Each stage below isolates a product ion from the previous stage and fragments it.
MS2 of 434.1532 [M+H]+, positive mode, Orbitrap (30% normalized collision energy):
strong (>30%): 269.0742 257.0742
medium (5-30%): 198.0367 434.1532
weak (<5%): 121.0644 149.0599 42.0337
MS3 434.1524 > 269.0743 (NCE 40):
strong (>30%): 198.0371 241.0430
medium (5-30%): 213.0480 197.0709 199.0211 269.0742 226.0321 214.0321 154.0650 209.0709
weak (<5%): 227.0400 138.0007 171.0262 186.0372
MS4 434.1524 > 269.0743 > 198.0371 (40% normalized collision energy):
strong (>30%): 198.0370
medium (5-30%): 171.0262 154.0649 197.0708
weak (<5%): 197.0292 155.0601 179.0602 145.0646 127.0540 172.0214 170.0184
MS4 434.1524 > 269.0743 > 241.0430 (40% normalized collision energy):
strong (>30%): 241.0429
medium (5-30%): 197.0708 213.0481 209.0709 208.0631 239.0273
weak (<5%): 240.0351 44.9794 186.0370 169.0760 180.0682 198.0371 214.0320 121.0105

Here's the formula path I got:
C24H24N3O3S+ -(C9H11NO2)-> C15H13N2OS+ -(C3H5NO)-> C12H8NS+
C24H24N3O3S+ -(C9H11NO2)-> C15H13N2OS+ -(C2H4)-> C13H9N2OS+
- Determine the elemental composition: C24H23N3O3S
- Enter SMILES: CCN1C(=O)c2cccnc2Sc2cc(CNC(=O)COc3cccc(C)c3)ccc21
- Structure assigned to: N-[(6-ETHYL-5-OXO-5,6-DIHYDROPYRIDO[2,3-B][1,5]BENZOTHIAZEPIN-9-YL)METHYL]-2-(3-METHYLPHENOXY)ACETAMIDE
